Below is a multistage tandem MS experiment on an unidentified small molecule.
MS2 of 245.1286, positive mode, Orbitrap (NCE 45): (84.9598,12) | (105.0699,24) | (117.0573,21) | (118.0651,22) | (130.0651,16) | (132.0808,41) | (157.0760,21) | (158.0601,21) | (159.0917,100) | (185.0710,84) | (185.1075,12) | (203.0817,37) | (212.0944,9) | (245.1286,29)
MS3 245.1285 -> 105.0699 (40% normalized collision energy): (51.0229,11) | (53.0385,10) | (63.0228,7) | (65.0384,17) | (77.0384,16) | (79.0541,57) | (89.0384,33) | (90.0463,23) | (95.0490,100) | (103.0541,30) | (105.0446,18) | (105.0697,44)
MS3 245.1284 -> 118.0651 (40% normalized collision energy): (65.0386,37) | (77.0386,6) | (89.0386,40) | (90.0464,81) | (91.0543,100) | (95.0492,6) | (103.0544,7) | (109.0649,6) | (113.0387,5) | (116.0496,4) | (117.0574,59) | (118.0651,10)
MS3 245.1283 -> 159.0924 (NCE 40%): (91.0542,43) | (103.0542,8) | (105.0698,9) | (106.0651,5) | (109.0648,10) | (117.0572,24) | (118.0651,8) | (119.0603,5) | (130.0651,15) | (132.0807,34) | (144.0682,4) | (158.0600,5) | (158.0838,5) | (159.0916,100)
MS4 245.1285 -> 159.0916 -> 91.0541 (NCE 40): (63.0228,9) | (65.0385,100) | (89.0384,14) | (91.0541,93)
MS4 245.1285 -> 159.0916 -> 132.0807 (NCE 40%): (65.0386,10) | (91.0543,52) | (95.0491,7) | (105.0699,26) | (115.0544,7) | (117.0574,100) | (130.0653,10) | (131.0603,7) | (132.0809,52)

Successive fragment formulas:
C14H17N2O2+ -(C4H6O2)-> C10H11N2+ -(C3H4N2)-> C7H7+
C14H17N2O2+ -(C4H6O2)-> C10H11N2+ -(CHN)-> C9H10N+
Adduct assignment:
[M+H]+
What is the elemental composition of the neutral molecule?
C14H16N2O2
Canonical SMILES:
Cc1ccc(-n2ncc(C(=O)O)c2C(C)C)cc1
